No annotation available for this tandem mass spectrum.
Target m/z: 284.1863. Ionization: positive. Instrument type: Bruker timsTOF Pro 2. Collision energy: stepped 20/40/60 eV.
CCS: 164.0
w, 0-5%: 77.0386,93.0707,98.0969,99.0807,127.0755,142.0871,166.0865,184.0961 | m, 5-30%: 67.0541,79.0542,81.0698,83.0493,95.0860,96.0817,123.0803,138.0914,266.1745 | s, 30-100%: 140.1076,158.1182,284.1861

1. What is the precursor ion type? [M+H]+
2. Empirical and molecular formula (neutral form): C15H25NO4
3. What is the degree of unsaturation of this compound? 4
4. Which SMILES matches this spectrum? O=C(O)CC1CCCN(C(=O)CC2CCOCC2)CC1
